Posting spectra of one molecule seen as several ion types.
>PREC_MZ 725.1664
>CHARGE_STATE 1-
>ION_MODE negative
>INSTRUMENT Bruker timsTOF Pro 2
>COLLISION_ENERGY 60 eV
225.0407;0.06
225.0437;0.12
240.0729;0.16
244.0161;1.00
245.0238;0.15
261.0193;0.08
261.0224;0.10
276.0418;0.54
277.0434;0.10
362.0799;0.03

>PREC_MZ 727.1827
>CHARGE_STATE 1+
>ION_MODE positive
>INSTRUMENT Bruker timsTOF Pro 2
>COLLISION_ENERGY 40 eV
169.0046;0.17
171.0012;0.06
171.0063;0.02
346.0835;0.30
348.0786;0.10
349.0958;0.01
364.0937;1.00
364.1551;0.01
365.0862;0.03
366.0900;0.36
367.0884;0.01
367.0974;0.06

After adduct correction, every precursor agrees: 363.0868 from 725.1664 as [2M-H]-; 363.0877 from 727.1827 as [2M+H]+.
FORMULA	C18H18ClNO5
FRAGMENTS	from the [2M+H]+ precursor, 364.0937 C18H19ClNO5+; 346.0835 C18H17ClNO4+; 169.0046 C8H6ClO2+
SMILES	COc1cccc(Cl)c1C(=O)Nc1ccc(OCCCC(=O)O)cc1
NAME	4-[4-(2-chloro-6-methoxybenzamido)phenoxy]butanoic acid
